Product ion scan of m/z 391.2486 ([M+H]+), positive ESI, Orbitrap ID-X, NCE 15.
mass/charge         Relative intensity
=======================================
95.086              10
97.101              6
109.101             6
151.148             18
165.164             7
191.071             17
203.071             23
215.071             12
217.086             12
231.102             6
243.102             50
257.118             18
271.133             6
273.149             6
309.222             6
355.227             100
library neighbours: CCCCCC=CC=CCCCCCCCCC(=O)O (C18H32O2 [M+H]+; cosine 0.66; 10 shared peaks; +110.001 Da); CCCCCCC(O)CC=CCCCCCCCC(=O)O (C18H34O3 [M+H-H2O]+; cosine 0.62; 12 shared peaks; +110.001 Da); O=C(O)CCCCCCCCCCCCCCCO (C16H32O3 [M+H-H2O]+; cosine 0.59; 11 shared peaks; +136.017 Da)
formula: C23H34O5
precursor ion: C23H35O5+
neutral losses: H4O2 (two waters) to 355.227
groups: carboxylic acid; alcohol; benzene ring
name: Treprostinil
smiles: CCCCCC(O)CCC1C(O)CC2Cc3c(cccc3OCC(=O)O)CC21
